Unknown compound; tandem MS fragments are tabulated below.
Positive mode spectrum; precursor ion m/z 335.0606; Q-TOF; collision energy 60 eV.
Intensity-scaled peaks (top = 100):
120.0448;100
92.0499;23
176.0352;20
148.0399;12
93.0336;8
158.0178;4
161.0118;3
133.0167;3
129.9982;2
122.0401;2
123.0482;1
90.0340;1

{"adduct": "[M+H]+", "formula": "C16H12ClFN2O3", "smiles": "CN(C(=O)c1cccc2c1oc(=O)n2C)c1ccc(F)c(Cl)c1"}
